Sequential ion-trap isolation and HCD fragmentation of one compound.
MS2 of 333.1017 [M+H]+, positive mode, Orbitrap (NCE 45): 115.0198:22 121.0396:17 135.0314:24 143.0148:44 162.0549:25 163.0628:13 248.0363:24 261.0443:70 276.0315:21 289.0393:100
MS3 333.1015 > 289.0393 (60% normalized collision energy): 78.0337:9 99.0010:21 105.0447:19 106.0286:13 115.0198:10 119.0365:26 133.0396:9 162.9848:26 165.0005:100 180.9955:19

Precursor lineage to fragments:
C15H17N4O3S+ -(C3H8)-> C12H9N4O3S+
Neutral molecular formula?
C15H16N4O3S
Identify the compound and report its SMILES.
CCOc1cccc(-c2nn3c(=O)c(C)nnc3s2)c1OCC
